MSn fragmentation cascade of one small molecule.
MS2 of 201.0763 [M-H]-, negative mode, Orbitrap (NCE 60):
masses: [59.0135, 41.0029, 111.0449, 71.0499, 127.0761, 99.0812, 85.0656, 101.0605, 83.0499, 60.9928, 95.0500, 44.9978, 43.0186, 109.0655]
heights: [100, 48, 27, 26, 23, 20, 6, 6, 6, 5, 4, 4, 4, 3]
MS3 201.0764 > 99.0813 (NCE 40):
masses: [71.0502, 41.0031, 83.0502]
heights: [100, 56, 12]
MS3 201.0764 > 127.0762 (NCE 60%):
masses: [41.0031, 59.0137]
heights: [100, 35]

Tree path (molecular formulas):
C9H13O5- -(C3H2O4)-> C6H11O-
C9H13O5- -(C2H2O3)-> C7H11O2-
Question: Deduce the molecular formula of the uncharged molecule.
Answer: C9H14O5
Question: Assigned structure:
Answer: CCC(C)(O)C1(C(=O)O)COC(=O)C1
